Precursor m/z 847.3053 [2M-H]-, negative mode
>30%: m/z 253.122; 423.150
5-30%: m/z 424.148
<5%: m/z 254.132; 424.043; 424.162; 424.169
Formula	C22H24N4O3S
Fragments	423.150 C22H23N4O3S-
Name	N-(1-cyclopentyl-1H-pyrazol-5-yl)-3-[methyl(phenyl)sulfamoyl]benzamide
Smiles	CN(c1ccccc1)S(=O)(=O)c1cccc(C(=O)Nc2ccnn2C2CCCC2)c1
Instrument	Bruker timsTOF Pro 2
Collision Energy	60 eV
Ccs	276.9
